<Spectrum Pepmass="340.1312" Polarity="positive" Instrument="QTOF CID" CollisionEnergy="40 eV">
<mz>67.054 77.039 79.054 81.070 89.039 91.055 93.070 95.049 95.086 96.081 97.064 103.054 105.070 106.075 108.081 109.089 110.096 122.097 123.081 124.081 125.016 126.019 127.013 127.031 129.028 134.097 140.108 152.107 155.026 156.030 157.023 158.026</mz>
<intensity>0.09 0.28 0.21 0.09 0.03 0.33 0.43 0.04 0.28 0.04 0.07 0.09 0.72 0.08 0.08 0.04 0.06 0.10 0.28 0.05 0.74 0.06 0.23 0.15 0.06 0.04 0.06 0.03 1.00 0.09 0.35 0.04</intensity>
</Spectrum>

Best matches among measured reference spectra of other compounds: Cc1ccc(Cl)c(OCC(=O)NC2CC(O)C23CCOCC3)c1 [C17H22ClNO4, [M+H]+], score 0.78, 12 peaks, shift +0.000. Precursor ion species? [M+H]+. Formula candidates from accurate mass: C17H22ClNO4 (+0.6 ppm), C21H16F3N (+1.3 ppm), C18H23ClFNS (+4.6 ppm), C11H22F4NO4P (+4.9 ppm), C12H22FN3O5S (-7.4 ppm); 61 CHNOPSFCl formulas within 10 ppm. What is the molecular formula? C17H22ClNO4. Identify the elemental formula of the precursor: C17H23ClNO4+. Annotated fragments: 155.026 C8H8ClO+, 125.016 C7H6Cl+, 105.070 C8H9+. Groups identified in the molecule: amide, alcohol, benzene ring, aryl chloride. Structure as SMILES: O=C(COc1ccc(Cl)cc1C)NC1CC(O)C12CCOCC2. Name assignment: 2-(4-chloro-2-methylphenoxy)-N-[(1R,3R)-3-hydroxy-7-oxaspiro[3.5]nonan-1-yl]acetamide.
